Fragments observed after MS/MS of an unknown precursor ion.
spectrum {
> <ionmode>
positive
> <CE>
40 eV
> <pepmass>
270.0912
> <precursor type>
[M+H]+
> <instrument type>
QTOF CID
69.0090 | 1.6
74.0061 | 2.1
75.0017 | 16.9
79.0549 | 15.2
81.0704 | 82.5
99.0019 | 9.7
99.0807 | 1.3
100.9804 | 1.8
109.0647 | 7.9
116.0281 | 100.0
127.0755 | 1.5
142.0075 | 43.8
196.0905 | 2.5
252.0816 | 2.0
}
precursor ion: C11H16N3O3S+
fragments: 142.0075 C4H4N3OS+; 116.0281 C3H6N3S+; 81.0704 C6H9+
formula: C11H15N3O3S
rdbe: 6
groups: carboxylic acid; amide
smiles: Cc1nnc(NC(=O)C2CCCCC2C(=O)O)s1
